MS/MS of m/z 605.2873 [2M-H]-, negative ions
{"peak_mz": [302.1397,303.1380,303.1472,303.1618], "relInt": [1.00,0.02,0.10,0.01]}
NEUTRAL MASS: 303.1471
FORMULA: C17H21NO4
INSTRUMENT: Bruker timsTOF Pro 2
COLLISION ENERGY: 20 eV
CCS: 244.5
